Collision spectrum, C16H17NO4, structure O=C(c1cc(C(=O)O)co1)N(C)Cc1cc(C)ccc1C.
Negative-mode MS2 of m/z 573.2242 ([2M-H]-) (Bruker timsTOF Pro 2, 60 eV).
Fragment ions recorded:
[242.119] 100
[199.100] 31
[157.102] 10
[202.088] 10
[124.040] 10
[105.071] 10
[214.124] 9
CCS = 238.8
